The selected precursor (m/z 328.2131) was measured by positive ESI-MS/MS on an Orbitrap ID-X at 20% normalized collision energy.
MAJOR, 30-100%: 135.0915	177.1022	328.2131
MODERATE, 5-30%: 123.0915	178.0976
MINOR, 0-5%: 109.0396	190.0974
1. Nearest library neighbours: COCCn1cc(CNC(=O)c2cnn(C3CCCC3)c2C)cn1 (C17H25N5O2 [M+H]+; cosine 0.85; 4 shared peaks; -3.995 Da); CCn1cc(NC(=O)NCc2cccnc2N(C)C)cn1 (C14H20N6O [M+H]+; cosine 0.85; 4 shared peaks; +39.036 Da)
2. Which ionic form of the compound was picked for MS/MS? [M+H]+
3. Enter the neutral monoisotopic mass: 327.2059
4. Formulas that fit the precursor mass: C18H25N5O (-0.3 ppm), C18H33NS2 (+1.2 ppm), C10H29N7O3S (+1.7 ppm), C15H31F2NO2S (+4.5 ppm); 9 CHNOPSFCl formulas within 5 ppm
5. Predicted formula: C18H25N5O
6. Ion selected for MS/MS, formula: C18H26N5O+
7. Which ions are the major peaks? 178.0976 C9H12N3O+, 177.1022 C10H13N2O+, 135.0915 C8H11N2+, 123.0915 C7H11N2+, 109.0396 C5H5N2O+
8. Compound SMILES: Cc1c(C(=O)NCc2ncccc2N(C)C)cnn1C1CCCC1
